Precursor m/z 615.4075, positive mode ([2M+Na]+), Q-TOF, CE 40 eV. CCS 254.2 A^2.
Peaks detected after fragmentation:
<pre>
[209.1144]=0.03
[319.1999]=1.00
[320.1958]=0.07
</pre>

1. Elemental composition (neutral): C16H28N2O3
2. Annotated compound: (2S)-2-(morpholin-4-yl)-1-{1-oxa-4-azaspiro[5.5]undecan-4-yl}propan-1-one
3. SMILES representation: CC(C(=O)N1CCOC2(CCCCC2)C1)N1CCOCC1
